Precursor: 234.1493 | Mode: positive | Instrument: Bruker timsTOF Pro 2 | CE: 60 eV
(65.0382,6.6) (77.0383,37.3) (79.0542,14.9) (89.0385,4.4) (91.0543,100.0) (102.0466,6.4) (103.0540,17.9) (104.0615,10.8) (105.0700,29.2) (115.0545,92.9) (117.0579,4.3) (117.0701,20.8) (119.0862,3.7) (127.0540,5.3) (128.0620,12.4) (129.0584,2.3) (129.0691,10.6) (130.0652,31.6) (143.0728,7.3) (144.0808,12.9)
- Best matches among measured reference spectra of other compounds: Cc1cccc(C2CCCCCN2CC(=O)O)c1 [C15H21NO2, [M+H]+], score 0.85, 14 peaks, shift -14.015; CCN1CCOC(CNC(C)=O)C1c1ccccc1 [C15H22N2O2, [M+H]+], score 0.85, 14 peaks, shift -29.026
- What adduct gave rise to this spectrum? [M+H-CH3OH]+
- Formula: C15H23NO3
- Proposed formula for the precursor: C14H20NO2+
- Functional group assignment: methoxy, tertiary amine, benzene ring, morpholine
- Give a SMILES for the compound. COC(CN1CCOC(c2ccccc2C)C1)OC
